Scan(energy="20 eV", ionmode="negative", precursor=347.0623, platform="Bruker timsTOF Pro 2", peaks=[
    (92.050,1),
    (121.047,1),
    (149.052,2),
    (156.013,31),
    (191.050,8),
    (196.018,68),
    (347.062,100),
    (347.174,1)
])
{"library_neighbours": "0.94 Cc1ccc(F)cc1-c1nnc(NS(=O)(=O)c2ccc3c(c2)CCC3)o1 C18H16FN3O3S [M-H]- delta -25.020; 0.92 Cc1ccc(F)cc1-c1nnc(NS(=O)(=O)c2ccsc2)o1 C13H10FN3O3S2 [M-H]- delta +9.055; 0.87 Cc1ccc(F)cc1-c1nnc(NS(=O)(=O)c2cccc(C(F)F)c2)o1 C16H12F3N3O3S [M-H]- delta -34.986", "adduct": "[M-H]-", "formula": "C15H13FN4O3S", "rdbe": "11", "smiles": "O=S(=O)(Nc1nnc(-c2cc(F)ccc2C)o1)c1ccc(C)nc1", "name": "N-[5-(5-fluoro-2-methylphenyl)-1,3,4-oxadiazol-2-yl]-6-methylpyridine-3-sulfonamide"}
